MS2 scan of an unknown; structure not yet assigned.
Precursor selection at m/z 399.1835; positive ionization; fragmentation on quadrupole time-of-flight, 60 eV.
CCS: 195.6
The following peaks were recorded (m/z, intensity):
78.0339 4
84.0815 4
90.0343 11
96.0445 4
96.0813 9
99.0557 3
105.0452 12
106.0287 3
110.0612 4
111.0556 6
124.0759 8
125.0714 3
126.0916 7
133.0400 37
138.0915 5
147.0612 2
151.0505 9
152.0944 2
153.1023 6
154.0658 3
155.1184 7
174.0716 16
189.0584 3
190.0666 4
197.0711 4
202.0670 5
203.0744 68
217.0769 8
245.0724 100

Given [M+H]+, one obtains M = 399.1835 - 1.0073 = 398.1762 Da.
10 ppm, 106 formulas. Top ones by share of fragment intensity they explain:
C14H23FN10OS +0.3 ppm, 100%
C21H23FN4O3 +2.0 ppm, 100%
C19H28FN2O4P -2.1 ppm, 99%
C13H22N10O5 -3.1 ppm, 99%
Explained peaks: C21H23FN4O3 ties C14H23FN10OS. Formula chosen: C21H23FN4O3 (+2.0 ppm, RDBE 12).
Candidate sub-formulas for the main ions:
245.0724 C13H10FN2O2+, loss of C8H14N2O
174.0716 C11H9FN+, loss of C10H15N3O3
151.0505 C7H7N2O2+, loss of C14H17FN2O
133.0400 C7H5N2O+, loss of C14H19FN2O2
105.0452 C6H5N2+, loss of C15H19FN2O3
96.0813 C6H10N+, loss of C15H14FN3O3
90.0343 C6H4N+, loss of C15H20FN3O3
Fragmentation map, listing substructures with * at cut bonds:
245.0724 *C(=O)NCc1ccnc(Oc2ccc(F)cc2)c1
151.0505 *Oc1cc(CNC(*)=O)ccn1
133.0400 *C(=O)NCc1ccnc(*)c1
105.0452 *NCc1ccnc(*)c1
These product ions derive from CN1CC2C(CCCN2C(=O)NCc2ccnc(Oc3ccc(F)cc3)c2)C1=O, molecular formula C21H23FN4O3.
